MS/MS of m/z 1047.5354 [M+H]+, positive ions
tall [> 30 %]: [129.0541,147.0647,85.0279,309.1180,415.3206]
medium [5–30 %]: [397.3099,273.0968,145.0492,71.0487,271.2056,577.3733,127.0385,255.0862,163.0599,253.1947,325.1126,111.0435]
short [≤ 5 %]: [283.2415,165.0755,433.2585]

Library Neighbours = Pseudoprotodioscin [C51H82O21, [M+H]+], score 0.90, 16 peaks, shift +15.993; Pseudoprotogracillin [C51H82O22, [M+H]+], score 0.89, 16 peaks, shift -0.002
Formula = C51H82O22
Class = Lipids and lipid-like molecules > Steroids and steroid derivatives
Np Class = Terpenoids / Steroids
Groups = alcohol, glycoside, steroid-type tetracycle
Smiles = CC1CCC2(OC1)OC1CC3C4CC=C5CC(OC6OC(CO)C(OC7OC(CO)C(O)C(OC8OC(CO)C(O)C(O)C8O)C7O)C(O)C6OC6OC(C)C(O)C(O)C6O)CCC5(C)C4CCC3(C)C1C2C
Name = Zingiberen newsaponin
Instrument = Orbitrap ID-X
Collision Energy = 20% (normalized)
